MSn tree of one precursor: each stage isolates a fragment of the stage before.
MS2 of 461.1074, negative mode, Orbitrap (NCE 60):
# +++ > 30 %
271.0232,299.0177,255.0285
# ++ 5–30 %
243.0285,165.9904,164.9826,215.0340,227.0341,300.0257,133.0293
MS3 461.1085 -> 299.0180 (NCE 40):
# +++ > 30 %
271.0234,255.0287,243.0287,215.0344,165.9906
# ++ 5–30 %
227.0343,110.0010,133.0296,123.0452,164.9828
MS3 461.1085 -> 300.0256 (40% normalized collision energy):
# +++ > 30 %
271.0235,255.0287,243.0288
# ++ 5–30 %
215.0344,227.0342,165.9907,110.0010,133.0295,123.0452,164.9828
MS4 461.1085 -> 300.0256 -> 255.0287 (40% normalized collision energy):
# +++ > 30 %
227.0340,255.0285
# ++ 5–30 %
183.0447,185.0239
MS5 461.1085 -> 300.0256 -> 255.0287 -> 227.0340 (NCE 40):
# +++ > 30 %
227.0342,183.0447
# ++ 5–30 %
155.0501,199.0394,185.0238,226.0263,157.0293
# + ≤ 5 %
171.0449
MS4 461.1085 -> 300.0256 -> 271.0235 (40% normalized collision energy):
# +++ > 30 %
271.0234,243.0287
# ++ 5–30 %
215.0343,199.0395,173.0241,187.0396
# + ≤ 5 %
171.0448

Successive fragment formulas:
C22H21O11- -(C7H14O4)-> C15H7O7-
C22H21O11- -(C7H13O4)-> C15H8O7- -(CHO2)-> C14H7O5- -(CO)-> C13H7O4-
C22H21O11- -(C7H13O4)-> C15H8O7- -(CHO)-> C14H7O6-
Question: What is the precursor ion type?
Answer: [M-H]-
Question: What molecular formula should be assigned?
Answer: C22H22O11
Question: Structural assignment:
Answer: COc1cc(O)c2c(=O)c(OC3OC(C)C(O)C(O)C3O)c(-c3ccc(O)cc3)oc2c1O
